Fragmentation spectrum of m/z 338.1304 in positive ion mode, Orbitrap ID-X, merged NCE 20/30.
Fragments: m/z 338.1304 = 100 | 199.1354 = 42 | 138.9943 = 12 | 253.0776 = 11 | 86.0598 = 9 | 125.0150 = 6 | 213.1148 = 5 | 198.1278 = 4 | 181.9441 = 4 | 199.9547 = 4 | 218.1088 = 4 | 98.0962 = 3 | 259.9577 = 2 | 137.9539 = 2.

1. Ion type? [M+H]+
2. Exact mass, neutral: 337.1233
3. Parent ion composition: C21H21ClNO+
4. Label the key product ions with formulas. 213.1148 C14H15NO+, 199.1354 C14H17N+, 198.1278 C14H16N+, 138.9943 C7H4ClO+, 125.0150 C7H6Cl+
5. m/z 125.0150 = C7H6Cl+
6. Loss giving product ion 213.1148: C7H6Cl
7. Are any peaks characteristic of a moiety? 125.0150 = chlorobenzyl
8. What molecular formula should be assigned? C21H20ClNO
9. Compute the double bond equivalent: 12
10. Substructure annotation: ketone; benzene ring; pyrrolidine; aryl chloride
11. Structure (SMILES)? O=C(C1=C(N2CCCC2)CCc2ccccc21)c1ccccc1Cl
